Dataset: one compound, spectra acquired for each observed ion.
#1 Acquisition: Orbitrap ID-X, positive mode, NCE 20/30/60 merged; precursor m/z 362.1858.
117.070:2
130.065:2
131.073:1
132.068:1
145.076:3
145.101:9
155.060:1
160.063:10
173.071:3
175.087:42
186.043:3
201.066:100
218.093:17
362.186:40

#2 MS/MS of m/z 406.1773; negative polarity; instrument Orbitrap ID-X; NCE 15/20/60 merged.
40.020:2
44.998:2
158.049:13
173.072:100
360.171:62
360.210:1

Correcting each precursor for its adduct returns 361.1785 from 362.1858 as [M+H]+, 361.1791 from 406.1773 as [M+HCOO]-.
Elemental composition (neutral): C22H23N3O2
Main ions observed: from the [M+HCOO]- precursor, 360.171 C22H22N3O2-, 173.072 C10H9N2O-, 158.049 C9H6N2O-
Which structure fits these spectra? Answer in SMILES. Cn1c(=O)ccc2ccc(NC(=O)NC3(C)CCCc4ccccc43)cc21
